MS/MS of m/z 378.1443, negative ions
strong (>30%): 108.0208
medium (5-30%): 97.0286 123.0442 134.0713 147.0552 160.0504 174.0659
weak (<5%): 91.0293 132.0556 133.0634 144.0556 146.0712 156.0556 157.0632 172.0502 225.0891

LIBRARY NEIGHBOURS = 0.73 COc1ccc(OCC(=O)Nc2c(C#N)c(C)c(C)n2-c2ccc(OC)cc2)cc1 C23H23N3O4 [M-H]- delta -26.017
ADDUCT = [M-H]-
FORMULA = C21H21N3O4
PRECURSOR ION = C21H20N3O4-
FRAGMENTS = 174.0659 C9H8N3O-, 160.0504 C8H6N3O-, 147.0552 C8H7N2O-, 134.0713 C7H8N3-, 123.0442 C7H7O2-
SMILES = COc1ccccc1OCC(=O)Nc1c(C#N)c(C)c(C)n1Cc1ccco1
INSTRUMENT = Orbitrap ID-X
COLLISION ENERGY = 60% (normalized)
